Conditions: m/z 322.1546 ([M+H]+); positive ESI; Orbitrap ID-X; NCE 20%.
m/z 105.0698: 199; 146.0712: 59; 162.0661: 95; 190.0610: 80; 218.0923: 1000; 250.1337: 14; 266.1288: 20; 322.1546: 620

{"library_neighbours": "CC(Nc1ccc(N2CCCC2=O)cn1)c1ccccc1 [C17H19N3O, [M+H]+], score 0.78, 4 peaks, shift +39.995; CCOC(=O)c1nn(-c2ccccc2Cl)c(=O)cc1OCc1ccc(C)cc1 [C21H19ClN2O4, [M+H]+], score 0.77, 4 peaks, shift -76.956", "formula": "C19H19N3O2", "smiles": "CCOC(=O)c1nc(NC(C)c2ccccc2)c2ccccc2n1"}
